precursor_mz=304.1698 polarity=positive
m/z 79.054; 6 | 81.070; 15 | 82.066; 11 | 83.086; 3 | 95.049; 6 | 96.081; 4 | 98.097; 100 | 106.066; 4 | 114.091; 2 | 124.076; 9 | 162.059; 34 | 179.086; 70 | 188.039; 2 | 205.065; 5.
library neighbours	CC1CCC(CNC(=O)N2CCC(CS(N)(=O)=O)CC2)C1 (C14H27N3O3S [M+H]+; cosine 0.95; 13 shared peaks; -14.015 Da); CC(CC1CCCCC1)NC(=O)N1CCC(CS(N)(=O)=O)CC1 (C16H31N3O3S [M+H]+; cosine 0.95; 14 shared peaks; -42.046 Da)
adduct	[M+H]+
neutral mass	303.1617
formula	C13H25N3O3S
rdbe	3
smiles	CC1CCC(NC(=O)N2CCC(CS(N)(=O)=O)CC2)C1
instrument	Bruker timsTOF Pro 2
collision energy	40 eV
ccs	169.6
